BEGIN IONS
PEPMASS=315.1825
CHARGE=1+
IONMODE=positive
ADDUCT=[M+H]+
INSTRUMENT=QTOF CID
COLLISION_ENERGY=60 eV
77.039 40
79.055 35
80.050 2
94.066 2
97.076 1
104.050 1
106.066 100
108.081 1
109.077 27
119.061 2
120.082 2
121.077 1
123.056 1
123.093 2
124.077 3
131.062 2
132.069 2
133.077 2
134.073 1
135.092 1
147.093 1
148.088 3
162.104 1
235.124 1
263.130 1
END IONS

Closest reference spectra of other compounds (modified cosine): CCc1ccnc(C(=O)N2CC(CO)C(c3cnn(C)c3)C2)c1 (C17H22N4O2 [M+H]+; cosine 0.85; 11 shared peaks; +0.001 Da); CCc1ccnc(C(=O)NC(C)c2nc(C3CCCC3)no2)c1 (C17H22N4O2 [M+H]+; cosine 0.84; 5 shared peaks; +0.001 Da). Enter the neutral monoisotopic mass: 314.1743. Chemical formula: C17H22N4O2. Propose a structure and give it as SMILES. Cc1cnc(C(=O)NC2CCOC2c2cn(C)nc2C)cc1C.
